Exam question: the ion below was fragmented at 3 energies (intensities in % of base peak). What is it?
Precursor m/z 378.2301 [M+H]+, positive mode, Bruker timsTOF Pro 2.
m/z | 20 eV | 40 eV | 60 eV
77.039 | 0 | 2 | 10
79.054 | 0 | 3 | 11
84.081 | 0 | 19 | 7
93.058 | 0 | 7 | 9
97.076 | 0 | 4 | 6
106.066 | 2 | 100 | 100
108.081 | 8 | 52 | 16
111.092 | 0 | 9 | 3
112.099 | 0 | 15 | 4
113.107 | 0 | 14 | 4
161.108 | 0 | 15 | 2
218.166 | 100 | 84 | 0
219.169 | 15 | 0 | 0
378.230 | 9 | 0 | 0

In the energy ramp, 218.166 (C13H20N3+) starts as the base peak and 106.066 (C7H8N+) ends as it.
Q: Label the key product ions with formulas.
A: 218.166 C13H20N3+, 161.108 C10H13N2+, 113.107 C6H13N2+, 112.099 C6H12N2+, 108.081 C7H10N+, 106.066 C7H8N+, 84.081 C5H10N+, 79.054 C6H7+
Q: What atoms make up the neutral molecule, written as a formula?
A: C22H27N5O
Q: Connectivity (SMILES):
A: C1CN(C(C)c2nc(-c3ccc(C)cc3)no2)CCN1Cc1cccnc1C
Q: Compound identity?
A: 1-{1-[3-(4-methylphenyl)-1,2,4-oxadiazol-5-yl]ethyl}-4-[(2-methylpyridin-3-yl)methyl]piperazine
